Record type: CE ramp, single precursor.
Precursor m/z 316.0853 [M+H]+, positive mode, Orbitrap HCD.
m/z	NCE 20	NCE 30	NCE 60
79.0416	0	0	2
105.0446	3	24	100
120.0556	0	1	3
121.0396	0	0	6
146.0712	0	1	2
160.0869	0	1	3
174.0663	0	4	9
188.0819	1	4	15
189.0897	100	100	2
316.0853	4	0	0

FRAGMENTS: 189.0897 C10H11N3O+; 188.0819 C10H10N3O+
FORMULA: C16H14ClN3O2
SMILES: CC(C)(Oc1ccc(Cl)cc1)c1nc(-c2ccncc2)no1
